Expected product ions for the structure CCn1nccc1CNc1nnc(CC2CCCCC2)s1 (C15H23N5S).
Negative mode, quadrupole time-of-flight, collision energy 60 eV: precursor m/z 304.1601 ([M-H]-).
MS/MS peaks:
[149.083(13),121.051(18),92.026(6) C4H2N3-,67.031(100) C3H3N2-]
